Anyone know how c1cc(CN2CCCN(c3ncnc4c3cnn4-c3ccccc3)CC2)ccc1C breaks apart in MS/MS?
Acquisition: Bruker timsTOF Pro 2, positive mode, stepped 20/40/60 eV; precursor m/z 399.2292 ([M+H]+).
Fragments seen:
>30% | 105.0705,399.2301
5-30% | 77.0391,79.0549,103.0548,224.0933,252.1248
<5% | 162.1285,295.1665
CCS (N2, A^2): 198.8
